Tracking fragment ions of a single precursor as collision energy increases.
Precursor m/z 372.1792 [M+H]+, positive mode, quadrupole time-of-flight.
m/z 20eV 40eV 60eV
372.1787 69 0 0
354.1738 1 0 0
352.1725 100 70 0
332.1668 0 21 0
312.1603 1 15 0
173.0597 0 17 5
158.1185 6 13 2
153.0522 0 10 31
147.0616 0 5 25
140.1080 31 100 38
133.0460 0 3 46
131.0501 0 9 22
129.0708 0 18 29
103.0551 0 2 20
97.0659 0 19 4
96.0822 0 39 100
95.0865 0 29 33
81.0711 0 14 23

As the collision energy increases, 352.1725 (C19H24F2NO3+) gives way to 96.0822 (C6H10N+) as the dominant ion.
Assigned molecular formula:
C19H24F3NO3
Q: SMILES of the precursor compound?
CC(CC(=O)N1CCCC(CCC(=O)O)C1)c1ccccc1C(F)(F)F
